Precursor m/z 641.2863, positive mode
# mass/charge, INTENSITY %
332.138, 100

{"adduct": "[2M+Na]+", "formula": "C18H19N3O2", "fragments": "332.138 C18H19N3NaO2+", "rdbe": "11", "instrument": "Bruker timsTOF Pro 2", "collision_energy": "20/40/60 eV combined", "ccs": "249.5"}
